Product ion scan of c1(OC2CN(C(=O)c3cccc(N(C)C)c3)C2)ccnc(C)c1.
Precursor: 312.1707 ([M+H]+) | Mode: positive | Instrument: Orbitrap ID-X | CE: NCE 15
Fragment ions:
148.0755[999] (C9H10NO+)
203.1179[129] (C12H15N2O+)
257.1284[136]
312.1705[146] (C18H22N3O2+)
